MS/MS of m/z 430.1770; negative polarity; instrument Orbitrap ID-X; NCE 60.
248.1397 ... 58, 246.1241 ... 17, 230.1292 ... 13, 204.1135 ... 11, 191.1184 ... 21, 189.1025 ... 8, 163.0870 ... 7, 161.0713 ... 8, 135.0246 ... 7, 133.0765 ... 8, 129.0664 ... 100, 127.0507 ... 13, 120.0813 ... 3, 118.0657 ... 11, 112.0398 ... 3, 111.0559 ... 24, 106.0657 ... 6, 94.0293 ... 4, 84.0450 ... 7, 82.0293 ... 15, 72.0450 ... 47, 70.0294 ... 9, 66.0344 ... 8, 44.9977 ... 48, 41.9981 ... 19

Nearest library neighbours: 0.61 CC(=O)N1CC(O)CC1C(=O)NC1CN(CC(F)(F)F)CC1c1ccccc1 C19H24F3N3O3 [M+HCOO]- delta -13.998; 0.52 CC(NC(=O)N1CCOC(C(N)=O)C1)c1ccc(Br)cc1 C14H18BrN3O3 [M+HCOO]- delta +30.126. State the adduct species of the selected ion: [M+HCOO]-. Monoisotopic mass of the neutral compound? 385.1802. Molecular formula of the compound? C21H24FN3O3. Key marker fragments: 41.9981 = cyanate. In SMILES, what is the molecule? CCc1cnccc1CNC(=O)C1CC(O)CN1C(=O)Cc1ccccc1F.
